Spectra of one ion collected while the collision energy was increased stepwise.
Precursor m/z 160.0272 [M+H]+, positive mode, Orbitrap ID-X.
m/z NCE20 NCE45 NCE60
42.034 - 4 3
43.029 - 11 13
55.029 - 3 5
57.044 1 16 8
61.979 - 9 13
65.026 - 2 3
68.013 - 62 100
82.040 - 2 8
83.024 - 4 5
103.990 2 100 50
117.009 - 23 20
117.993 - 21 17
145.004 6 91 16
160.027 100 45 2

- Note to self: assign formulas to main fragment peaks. 145.004 C4H4ClN3O+; 117.009 C3H4ClN3+
- Molecular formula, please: C5H6ClN3O
- Structure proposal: O(C)c1cc(Cl)nnc1N
